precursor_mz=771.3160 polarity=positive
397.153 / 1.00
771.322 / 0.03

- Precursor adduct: [2M+Na]+
- Monoisotopic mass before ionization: 374.1630
- Elemental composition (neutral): C23H22N2O3
- Note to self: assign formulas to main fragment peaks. 397.153 C23H22N2NaO3+
- Compute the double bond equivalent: 14
- Instrument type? Bruker timsTOF Pro 2
- CE: 20 eV
- Collision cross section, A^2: 282.6
